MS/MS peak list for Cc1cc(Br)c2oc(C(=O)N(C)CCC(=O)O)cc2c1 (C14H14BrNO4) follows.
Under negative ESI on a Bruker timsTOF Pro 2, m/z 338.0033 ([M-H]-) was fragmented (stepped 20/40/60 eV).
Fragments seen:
m/z, rel_int, Annotation
78.919, 0.54, Br-
208.961, 1.00, C9H6BrO-
265.986, 0.33, 
338.004, 0.16, C14H13BrNO4-
CCS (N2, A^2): 184.2
